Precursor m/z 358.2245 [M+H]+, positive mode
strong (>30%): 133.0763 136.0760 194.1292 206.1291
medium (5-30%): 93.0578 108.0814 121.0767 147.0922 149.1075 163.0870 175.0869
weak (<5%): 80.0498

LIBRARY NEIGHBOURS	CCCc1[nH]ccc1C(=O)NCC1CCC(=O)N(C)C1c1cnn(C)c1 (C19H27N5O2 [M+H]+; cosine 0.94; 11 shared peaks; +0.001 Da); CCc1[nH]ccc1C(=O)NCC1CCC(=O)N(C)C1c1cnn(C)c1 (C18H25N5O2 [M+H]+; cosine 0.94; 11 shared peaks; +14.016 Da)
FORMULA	C19H27N5O2
RDBE	9
SMILES	CC(C)c1[nH]ccc1C(=O)NCC1CCC(=O)N(C)C1c1cnn(C)c1
INSTRUMENT	Bruker timsTOF Pro 2
COLLISION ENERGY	stepped 20/40/60 eV
CCS	190.6
